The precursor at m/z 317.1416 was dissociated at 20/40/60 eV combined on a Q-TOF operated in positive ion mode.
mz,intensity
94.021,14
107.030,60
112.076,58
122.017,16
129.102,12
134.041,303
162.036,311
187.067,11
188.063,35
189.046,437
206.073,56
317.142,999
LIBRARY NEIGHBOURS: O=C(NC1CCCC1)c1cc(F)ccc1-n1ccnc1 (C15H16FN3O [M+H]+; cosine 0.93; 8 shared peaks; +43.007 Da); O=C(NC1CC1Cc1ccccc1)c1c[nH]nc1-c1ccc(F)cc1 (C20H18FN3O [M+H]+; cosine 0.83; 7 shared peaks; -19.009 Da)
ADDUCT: [M+H]+
NEUTRAL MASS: 316.1336
CANDIDATE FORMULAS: C16H17FN4O2 (+2.4 ppm), C13H21ClF4N2 (+4.4 ppm), C11H20N6O3S (+8.1 ppm); 47 CHNOPSFCl formulas within 10 ppm
FORMULA: C16H17FN4O2
FRAGMENTS: 189.046 C10H6FN2O+; 162.036 C9H5FNO+; 134.041 C8H5FN+; 112.076 C6H10NO+; 107.030 C7H4F+
RDBE: 10
SMILES: CC1NC(=O)CCC1NC(=O)c1cc(F)ccc1-n1ccnc1
